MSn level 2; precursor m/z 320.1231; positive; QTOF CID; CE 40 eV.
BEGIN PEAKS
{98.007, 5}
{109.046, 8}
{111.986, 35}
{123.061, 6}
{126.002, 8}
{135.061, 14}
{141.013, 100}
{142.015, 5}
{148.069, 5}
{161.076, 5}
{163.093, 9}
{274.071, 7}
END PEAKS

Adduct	[M+H]+
Formula	C16H18FN3OS
Name	1-{4-[2-(3-fluorophenyl)-3-methylpyrrolidine-1-carbonyl]-1,3-thiazol-2-yl}methanamine
Smiles	CC1CCN(C(=O)c2csc(CN)n2)C1c1cccc(F)c1
